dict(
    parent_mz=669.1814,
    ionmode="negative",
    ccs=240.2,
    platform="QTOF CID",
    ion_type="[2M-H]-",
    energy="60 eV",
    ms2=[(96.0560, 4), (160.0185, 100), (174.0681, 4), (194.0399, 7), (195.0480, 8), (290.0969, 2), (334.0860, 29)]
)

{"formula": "C15H17N3O4S", "smiles": "Cn1cc(NS(=O)(=O)c2cc(C(=O)O)cc3c2CCCC3)cn1"}
